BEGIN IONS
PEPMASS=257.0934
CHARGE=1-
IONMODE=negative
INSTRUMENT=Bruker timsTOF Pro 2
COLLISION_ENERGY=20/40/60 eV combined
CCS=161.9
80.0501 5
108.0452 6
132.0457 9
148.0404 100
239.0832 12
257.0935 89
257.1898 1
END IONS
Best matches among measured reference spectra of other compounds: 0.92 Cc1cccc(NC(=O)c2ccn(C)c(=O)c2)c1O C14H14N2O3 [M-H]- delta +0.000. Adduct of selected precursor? [M-H]-. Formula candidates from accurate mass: C14H14N2O3 (+0.9 ppm), C8H15N6O2P (+4.9 ppm), C13H19ClO3 (-6.2 ppm); 25 CHNOPSFCl formulas within 10 ppm. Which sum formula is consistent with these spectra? C14H14N2O3. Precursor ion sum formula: C14H13N2O3-. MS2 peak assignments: 239.0832 C14H11N2O2-; 148.0404 C8H6NO2-; 132.0457 C8H6NO-; 108.0452 C6H6NO-; 80.0501 C5H6N-. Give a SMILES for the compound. c1cc(O)c(NC(=O)c2ccn(C)c(=O)c2)cc1C.
